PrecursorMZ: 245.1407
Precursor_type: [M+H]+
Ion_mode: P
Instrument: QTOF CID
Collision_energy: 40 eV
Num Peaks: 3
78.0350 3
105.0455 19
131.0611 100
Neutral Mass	244.1324
Formula	C13H16N4O
Precursor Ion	C13H17N4O+
Smiles	C=C(C)CNC(=O)NCc1cn2ccccc2n1
Name	1-({imidazo[1,2-a]pyridin-2-yl}methyl)-3-(2-methylprop-2-en-1-yl)urea
